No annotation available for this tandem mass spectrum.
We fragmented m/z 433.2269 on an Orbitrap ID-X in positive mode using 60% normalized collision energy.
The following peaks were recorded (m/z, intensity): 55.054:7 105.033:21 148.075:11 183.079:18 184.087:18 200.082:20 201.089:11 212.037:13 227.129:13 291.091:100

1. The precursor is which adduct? [M+H]+
2. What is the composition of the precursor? C22H33N4O3S+
3. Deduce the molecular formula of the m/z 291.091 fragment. C13H15N4O2S+
4. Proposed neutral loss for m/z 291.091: C9H18O
5. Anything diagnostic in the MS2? 105.033 = benzoyl
6. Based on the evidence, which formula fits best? C22H32N4O3S
7. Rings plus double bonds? 9
8. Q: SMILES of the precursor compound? Cc1cc(NC(=O)c2ccc(S(=O)(=O)N(CC)C3CCCCC3)cc2)n(C(C)C)n1
